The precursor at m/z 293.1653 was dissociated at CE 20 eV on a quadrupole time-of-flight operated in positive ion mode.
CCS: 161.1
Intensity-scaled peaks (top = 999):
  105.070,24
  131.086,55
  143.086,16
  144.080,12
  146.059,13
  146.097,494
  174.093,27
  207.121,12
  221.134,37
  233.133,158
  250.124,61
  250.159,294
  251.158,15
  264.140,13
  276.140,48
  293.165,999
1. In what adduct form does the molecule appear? [M+H-H2O]+
2. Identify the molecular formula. C19H22N2O2
3. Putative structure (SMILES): CC1Cc2ccccc2CN1C(=O)NCc1cccc(CO)c1
